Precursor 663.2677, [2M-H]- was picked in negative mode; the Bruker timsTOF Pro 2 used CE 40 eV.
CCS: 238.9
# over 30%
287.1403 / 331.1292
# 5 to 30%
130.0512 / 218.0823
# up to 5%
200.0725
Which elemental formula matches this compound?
C17H20N2O5
Identify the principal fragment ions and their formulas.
331.1292 C17H19N2O5-; 287.1403 C16H19N2O3-; 218.0823 C12H12NO3-; 130.0512 C5H8NO3-
Report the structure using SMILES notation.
O=C1Cc2cc(CCCC(=O)N3CCOCC3C(=O)O)ccc2N1
